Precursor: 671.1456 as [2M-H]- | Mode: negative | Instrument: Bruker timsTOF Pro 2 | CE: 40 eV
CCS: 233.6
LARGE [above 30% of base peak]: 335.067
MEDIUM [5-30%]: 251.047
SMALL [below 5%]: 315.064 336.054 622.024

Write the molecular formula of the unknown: C13H15F3N2O3S.
